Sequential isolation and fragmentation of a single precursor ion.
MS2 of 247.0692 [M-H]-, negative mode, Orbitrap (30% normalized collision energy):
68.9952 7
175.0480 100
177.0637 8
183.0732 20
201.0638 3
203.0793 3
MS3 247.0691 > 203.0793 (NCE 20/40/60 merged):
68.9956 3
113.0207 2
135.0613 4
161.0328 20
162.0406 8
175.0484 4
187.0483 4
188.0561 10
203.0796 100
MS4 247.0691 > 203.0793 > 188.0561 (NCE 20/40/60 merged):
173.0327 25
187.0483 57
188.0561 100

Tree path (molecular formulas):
C10H10F3N2O2- -(CO2)-> C9H10F3N2- -(CH3)-> C8H7F3N2-
From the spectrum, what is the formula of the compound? C10H11F3N2O2
Candidate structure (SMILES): CC(C(=O)O)n1nc(C(F)(F)F)cc1C1CC1
